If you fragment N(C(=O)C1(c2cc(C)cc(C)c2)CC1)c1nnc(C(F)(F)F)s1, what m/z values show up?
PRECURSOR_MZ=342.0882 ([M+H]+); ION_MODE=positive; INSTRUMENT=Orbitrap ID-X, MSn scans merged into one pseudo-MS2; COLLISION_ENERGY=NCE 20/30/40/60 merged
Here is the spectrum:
{"x": [79.0542, 91.0542, 103.0542, 105.0699, 115.0542, 117.0700, 128.0620, 129.0698, 130.0778, 145.1012, 173.0962],
 "ab": [7, 5, 4, 35, 14, 7, 6, 13, 20, 100, 6]}
